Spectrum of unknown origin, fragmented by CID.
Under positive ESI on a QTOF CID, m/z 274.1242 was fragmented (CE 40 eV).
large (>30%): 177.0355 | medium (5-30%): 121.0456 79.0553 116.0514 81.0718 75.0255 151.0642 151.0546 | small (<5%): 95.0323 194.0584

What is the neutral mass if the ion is [M+H-NH3]+? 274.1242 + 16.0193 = 290.1435 Da.
Taking C16H19FN2O2 from the 19 candidates at 10 ppm (+1.4 ppm error, RDBE 8).
Candidate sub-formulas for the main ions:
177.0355 C10H6FO2+, loss of C6H11N
121.0456 C8H6F+, loss of C8H11NO2
81.0718 C6H9+, loss of C10H8FNO2
Substructures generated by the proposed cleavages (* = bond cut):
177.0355 *C(=O)c1cc2c(C)ccc(F)c2o1
81.0718 *CC1(*)CCCC1
The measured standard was N-[1-(aminomethyl)cyclopentyl]-7-fluoro-4-methyl-1-benzofuran-2-carboxamide (C16H19FN2O2), SMILES C(N)C1(NC(=O)c2cc3c(C)ccc(F)c3o2)CCCC1.
